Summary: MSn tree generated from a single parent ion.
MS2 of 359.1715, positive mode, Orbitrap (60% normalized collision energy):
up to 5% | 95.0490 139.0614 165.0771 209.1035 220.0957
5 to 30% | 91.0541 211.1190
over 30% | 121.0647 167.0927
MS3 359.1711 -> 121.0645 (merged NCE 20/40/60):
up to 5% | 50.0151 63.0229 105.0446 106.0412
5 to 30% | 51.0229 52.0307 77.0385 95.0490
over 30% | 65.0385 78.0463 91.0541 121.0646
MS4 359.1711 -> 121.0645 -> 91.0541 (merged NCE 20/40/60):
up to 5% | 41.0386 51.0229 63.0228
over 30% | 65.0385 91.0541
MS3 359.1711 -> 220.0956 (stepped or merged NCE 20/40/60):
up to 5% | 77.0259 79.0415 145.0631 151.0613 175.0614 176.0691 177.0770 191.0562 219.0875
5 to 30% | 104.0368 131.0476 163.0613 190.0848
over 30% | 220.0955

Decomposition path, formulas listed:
C18H23N4O4+ -(C10H14N4O3)-> C8H9O+ -(CH2O)-> C7H7+
C18H23N4O4+ -(C8H11O2)-> C10H12N4O2+
Q: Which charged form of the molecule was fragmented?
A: [M+H]+
Q: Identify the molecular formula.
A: C18H22N4O4
Q: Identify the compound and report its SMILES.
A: COc1cccc(CC(=O)Nc2cnn(C)c(=O)c2N2CCOCC2)c1
